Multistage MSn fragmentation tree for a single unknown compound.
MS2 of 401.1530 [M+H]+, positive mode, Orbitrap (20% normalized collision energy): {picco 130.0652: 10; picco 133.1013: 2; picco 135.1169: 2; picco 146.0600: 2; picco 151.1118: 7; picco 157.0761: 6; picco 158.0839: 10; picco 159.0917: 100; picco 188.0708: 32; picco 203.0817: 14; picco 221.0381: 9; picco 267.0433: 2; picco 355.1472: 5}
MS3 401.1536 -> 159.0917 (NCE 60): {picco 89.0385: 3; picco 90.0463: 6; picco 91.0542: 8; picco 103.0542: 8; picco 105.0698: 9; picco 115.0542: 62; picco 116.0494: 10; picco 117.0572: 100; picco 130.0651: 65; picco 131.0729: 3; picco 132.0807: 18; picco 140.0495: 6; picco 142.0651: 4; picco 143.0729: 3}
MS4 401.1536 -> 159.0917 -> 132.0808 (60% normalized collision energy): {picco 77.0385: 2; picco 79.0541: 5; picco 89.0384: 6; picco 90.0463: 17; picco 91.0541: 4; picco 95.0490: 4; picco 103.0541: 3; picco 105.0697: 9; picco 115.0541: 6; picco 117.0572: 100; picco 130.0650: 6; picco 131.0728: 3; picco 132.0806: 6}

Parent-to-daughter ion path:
C21H25N2O4S+ -(C11H14O4S)-> C10H11N2+ -(CHN)-> C9H10N+
{"formula": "C21H24N2O4S", "class": "Benzene and substituted derivatives / Benzenesulfonamides", "name": "N-[(2,3,5,6-tetramethylphenyl)sulfonyl]tryptophan", "smiles": "Cc1cc(C)c(C)c(S(=O)(=O)NC(Cc2c[nH]c3ccccc23)C(=O)O)c1C"}
